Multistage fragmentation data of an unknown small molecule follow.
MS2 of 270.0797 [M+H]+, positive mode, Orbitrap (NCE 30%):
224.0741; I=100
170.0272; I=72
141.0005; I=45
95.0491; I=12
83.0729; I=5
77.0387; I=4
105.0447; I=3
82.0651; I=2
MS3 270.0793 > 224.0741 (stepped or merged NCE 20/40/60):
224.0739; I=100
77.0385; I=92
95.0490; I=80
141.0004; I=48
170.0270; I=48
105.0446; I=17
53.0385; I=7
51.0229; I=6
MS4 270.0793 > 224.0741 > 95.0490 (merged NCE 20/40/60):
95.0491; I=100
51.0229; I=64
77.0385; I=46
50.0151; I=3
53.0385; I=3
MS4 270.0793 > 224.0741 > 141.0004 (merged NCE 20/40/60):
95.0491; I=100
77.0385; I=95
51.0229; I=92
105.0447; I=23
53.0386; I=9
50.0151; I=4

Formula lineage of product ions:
C12H16NO4S+ -(CH2O2)-> C11H14NO2S+ -(C5H7NOS)-> C6H7O+
C12H16NO4S+ -(CH2O2)-> C11H14NO2S+ -(C5H9N)-> C6H5O2S+
Formula: C12H15NO4S
Smiles: O=C(O)C1CCCN(S(=O)(=O)c2ccccc2)C1
Name: 1-(phenylsulfonyl)piperidine-3-carboxylic acid
